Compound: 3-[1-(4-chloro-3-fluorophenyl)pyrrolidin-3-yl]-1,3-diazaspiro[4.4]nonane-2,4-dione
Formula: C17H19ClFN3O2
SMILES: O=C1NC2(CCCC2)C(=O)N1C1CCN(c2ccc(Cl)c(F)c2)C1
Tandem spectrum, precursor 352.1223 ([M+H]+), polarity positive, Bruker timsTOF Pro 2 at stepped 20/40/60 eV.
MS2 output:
HIGH (30-100%) | 352.1232 [C17H20ClFN3O2+] / 198.0466
MID (5-30%) | 156.0016 [C7H4ClFN+] / 163.0795 [C10H10FN+] / 158.0173 [C7H6ClFN+] / 84.0810 [C5H10N+] / 196.0331 [C10H8ClFN+]
Ion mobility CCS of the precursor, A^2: 182.5
